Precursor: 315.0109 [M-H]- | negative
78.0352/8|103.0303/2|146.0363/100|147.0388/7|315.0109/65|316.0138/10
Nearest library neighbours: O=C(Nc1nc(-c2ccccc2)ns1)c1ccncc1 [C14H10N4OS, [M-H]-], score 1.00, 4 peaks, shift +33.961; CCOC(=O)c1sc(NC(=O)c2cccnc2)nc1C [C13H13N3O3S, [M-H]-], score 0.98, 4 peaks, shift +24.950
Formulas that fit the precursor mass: C14H9ClN4OS (-1.2 ppm), C13H13ClO5S (+3.0 ppm), C13H14FO2PS2 (+7.9 ppm), C8H7F3N2O8 (+8.6 ppm); 91 CHNOPSFCl formulas within 10 ppm
Suggest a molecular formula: C14H9ClN4OS
Elemental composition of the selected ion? C14H8ClN4OS-
Product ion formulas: 78.0352 C5H4N-
What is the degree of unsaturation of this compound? 12
Write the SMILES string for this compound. O=C(Nc1nc(-c2cccc(Cl)c2)ns1)c1ccncc1
Compound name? N-[3-(3-chlorophenyl)-1,2,4-thiadiazol-5-yl]pyridine-4-carboxamide
MS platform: Bruker timsTOF Pro 2
CE: 20/40/60 eV combined
Collision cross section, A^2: 170.7
